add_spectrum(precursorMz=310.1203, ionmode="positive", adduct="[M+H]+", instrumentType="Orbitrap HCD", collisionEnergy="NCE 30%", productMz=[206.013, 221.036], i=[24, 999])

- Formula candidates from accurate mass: C16H20ClNO3 (-0.5 ppm), C10H21ClN5O2P (+2.9 ppm), C12H21FNO5P (-3.6 ppm), C10H20F4NO3P (+4.3 ppm); 20 CHNOPSFCl formulas within 5 ppm
- Formula: C16H20ClNO3
- Top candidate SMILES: CCC(CO)NCc1ccc(-c2ccc(OC)c(Cl)c2)o1
